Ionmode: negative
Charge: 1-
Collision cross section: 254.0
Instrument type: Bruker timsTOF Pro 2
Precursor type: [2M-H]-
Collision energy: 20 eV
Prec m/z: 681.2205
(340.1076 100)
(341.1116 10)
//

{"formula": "C15H20ClN3O4", "fragments": "340.1076 C15H19ClN3O4-"}
